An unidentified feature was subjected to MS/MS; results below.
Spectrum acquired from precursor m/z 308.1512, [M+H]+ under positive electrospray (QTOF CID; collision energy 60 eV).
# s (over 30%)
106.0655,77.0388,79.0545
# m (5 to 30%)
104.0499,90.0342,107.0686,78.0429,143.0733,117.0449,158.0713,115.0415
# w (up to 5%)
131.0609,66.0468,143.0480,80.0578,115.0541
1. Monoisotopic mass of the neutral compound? 307.1433
2. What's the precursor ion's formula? C17H18N5O+
3. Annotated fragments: 106.0655 C7H8N+; 104.0499 C7H6N+; 90.0342 C6H4N+; 79.0545 C6H7+; 77.0388 C6H5+
4. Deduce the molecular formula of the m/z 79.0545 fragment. C6H7+
5. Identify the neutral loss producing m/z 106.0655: C10H10N4O
6. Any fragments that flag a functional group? 77.0388 = phenyl
7. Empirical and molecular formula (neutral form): C17H17N5O
8. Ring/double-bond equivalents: 12
9. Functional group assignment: amide; benzene ring; pyridine
10. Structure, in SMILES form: CCc1ccnc(C(=O)Nc2cccc(-c3ncn(C)n3)c2)c1
